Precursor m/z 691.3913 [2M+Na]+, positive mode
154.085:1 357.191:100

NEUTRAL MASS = 334.2005
FORMULA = C17H26N4O3
RDBE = 7
SMILES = CCc1nc(C2CCCN(C(=O)CN3CCCCCC3=O)C2)no1
INSTRUMENT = Bruker timsTOF Pro 2
COLLISION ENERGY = 40 eV
CCS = 255.4
